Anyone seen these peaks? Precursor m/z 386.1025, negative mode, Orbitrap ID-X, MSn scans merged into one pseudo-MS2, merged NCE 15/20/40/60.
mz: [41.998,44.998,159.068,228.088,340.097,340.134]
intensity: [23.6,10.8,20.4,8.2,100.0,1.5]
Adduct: [M+HCOO]-
Candidate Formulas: C17H16ClN5O (-0.1 ppm), C17H24ClNS2 (+1.3 ppm), C12H13F2N7O3 (-1.5 ppm); 38 CHNOPSFCl formulas within 5 ppm
Formula: C17H16ClN5O
Fragments: 340.097 C17H15ClN5O-; 228.088 C11H10N5O-; 159.068 C8H7N4-; 41.998 CNO-
Smiles: O=C(NCCNc1cc(-n2cccc2)ncn1)c1ccccc1Cl
